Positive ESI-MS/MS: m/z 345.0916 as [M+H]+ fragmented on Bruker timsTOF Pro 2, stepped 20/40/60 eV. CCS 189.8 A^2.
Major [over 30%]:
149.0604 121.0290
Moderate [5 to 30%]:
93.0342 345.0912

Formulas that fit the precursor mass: C14H14F6O3 (-1.1 ppm), C15H13FN6OS (-3.6 ppm), C17H16N2O4S (+3.6 ppm), C12H16F4N2O3S (+7.4 ppm), C18H17FN2S2 (+7.6 ppm); 103 CHNOPSFCl formulas within 10 ppm. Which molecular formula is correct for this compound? C17H16N2O4S. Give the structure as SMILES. CCOc1ccc(-c2nc(-c3ccc(S(C)(=O)=O)cc3)no2)cc1.
